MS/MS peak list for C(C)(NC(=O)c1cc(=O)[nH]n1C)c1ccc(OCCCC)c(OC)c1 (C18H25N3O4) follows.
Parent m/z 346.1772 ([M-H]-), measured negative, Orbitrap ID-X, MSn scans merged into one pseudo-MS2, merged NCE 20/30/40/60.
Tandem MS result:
# up to 5%
41.9983; 123.0447; 248.1286; 259.0600; 274.0830
# 5 to 30%
108.0218
# over 30%
64.0065; 79.0298; 82.0173; 97.0404; 346.1772
